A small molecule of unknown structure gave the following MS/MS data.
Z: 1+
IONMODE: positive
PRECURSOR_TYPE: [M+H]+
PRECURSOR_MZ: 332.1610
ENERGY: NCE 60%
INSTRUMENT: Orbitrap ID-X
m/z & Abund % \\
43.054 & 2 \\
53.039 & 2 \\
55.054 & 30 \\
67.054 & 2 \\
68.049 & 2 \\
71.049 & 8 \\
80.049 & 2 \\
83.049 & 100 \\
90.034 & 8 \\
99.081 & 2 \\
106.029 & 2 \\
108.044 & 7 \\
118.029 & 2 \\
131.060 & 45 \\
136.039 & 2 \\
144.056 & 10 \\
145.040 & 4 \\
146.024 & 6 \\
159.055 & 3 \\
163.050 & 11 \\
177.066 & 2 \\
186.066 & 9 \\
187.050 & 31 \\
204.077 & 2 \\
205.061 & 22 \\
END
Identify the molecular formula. C17H21N3O4
Enter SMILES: CCOC1COCCC1NC(=O)c1cccn2c(=O)cc(C)nc12
